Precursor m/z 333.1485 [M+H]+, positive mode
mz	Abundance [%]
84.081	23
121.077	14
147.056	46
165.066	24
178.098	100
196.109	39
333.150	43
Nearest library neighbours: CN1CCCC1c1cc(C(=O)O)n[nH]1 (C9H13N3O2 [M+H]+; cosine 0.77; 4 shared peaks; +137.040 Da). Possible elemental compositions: C22H20O3 (-0.1 ppm), C12H18F2N6O3 (+1.1 ppm), C17H21ClN4O (+2.5 ppm), C12H26F2N2O2S2 (+2.6 ppm), C19H21FO4 (-3.5 ppm); 27 CHNOPSFCl formulas within 5 ppm. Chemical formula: C17H21ClN4O. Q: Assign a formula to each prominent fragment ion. 178.098 C9H12N3O+, 147.056 C8H7N2O+, 121.077 C7H9N2+, 84.081 C5H10N+. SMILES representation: CN1CCCC1c1cc(C(=O)NCCc2ccc(Cl)cc2)n[nH]1. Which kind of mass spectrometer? Orbitrap ID-X. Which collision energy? 30% (normalized).
